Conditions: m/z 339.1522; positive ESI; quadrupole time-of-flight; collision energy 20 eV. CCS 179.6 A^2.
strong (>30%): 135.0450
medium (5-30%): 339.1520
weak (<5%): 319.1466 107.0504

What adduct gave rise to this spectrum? [M+H]+. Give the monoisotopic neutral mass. 338.1442. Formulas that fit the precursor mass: C17H20F2N2O3 (+2.1 ppm), C13H19FN8S (+3.5 ppm), C14H24ClF5O (+4.0 ppm), C10H23N6O5P (-5.4 ppm), C10H23FN8S2 (-6.5 ppm); 52 CHNOPSFCl formulas within 10 ppm. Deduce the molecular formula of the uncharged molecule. C17H20F2N2O3. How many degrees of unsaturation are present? 8. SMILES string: COc1cccc(C(=O)N2CCN(C(=O)C3(C(F)F)CC3)CC2)c1.
